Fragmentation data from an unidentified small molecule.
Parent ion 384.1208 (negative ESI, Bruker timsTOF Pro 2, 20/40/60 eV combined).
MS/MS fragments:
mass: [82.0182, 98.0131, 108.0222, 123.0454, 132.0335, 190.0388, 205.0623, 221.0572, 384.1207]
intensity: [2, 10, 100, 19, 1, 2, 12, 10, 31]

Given [M-H]-, one obtains M = 384.1208 + 1.0073 = 385.1281 Da.
Taking C19H19N3O6 from the 119 candidates at 10 ppm (+1.8 ppm error, RDBE 12).
Which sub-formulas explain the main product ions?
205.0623 C10H9N2O3-, loss of C9H9NO3
123.0454 C7H7O2-, loss of C12H11N3O4
108.0222 C4H2N3O-, loss of C15H16O5
Bond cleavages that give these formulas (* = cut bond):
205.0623 *c1nonc1-c1ccc(OC)c(OC)c1
123.0454 *Oc1ccc(OC)cc1
With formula C19H19N3O6, the structure that explains the spectrum is COc1ccc(OCC(=O)Nc2nonc2-c2ccc(OC)c(OC)c2)cc1.
